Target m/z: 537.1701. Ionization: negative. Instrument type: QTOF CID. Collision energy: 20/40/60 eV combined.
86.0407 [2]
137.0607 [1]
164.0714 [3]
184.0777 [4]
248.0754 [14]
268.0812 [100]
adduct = [2M-H]-
formula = C10H14F3NO4
fragments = 184.0777 C9H11FNO2-
smiles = O=C(O)C1CCC(C(=O)NCCCC(F)(F)F)O1
